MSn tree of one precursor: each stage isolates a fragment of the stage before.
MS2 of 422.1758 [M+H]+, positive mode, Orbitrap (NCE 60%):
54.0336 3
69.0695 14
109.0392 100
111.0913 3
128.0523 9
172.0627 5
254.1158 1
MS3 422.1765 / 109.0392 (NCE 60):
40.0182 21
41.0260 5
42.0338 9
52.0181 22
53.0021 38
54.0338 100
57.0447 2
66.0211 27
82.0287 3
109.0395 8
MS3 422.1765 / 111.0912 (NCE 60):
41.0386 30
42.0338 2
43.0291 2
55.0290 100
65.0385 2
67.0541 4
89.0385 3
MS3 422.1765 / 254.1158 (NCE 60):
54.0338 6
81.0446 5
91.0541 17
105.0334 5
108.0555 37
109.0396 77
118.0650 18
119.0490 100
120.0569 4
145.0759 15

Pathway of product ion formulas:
C21H24N7OS+, minus C16H19N5S gives C5H5N2O+
1. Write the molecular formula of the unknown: C21H23N7OS
2. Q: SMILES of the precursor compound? Cc1cccc(-c2nc3sc(N4CCCCC4)nn3c2NC(=O)c2ccnn2C)c1
